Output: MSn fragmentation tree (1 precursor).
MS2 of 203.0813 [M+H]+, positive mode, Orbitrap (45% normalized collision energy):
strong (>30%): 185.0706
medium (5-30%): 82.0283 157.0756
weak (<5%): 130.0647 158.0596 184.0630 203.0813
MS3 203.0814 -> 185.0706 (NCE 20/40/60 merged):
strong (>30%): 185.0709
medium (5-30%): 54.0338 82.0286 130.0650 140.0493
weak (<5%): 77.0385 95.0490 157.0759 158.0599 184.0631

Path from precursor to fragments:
C11H11N2O2+ -(H2O)-> C11H9N2O+
- Which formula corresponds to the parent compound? C11H10N2O2
- Based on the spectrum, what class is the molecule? Benzodiazines
- SMILES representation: C1(O)CCn2c1nc1ccccc1c2=O
- Identify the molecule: Vasicinone
- Occurs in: Justicia adhatoda, Peganum harmala and others
